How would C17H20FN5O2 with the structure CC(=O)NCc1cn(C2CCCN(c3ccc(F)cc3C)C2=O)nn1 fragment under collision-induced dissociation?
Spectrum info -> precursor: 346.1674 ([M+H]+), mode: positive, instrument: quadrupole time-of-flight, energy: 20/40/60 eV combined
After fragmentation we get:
79.054	6.6
80.050	13.9 [C5H6N+]
96.045	68.1
106.066	16.5
108.082	20.2
109.046	19.6 [C7H6F+]
136.056	26.4 [C8H7FN+]
138.072	73.8 [C8H9FN+]
178.103	100.0 [C11H13FN+]
205.114	8.6
206.098	41.1 [C12H13FNO+]
223.125	29.8
247.124	13.4
249.140	7.1
259.125	65.6
276.151	62.6
277.136	6.7
304.156	7.9 [C15H19FN5O+]
318.162	7.3
346.168	37.8 [C17H21FN5O2+]
